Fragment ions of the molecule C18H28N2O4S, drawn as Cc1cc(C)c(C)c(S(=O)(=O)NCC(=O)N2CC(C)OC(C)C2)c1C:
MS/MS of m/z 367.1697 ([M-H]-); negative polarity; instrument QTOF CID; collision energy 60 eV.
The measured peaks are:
63.9620: 100%
133.1022: 75%
64.9695: 33%
197.0626: 19%
197.0726: 6%
149.0959: 5%
179.0512: 4%
158.0979: 4%
CCS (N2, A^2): 190.4
